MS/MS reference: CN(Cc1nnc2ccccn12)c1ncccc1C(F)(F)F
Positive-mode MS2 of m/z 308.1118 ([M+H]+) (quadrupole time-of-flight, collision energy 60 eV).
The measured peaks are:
high | 128.031 [C6H4F2N+], 146.022 [C6H3F3N+], 148.037 [C6H5F3N+], 149.051 [C8H6FN2+], 169.058 [C8H7F2N2+], 189.064 [C8H8F3N2+]
mid | 78.034 [C5H4N+], 102.034 [C7H4N+], 108.025 [C6H3FN+], 110.041 [C6H5FN+], 120.056 [C6H6N3+], 126.016 [C6H2F2N+], 132.056 [C7H6N3+], 142.047 [C7H6F2N+], 161.045, 173.033 [C7H4F3N2+]
